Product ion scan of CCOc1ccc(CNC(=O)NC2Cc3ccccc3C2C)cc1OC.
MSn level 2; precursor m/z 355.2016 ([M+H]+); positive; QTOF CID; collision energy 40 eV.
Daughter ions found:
{"ms2": [[94.042, 3], [122.037, 7], [131.086, 2], [137.061, 100], [165.092, 10]]}
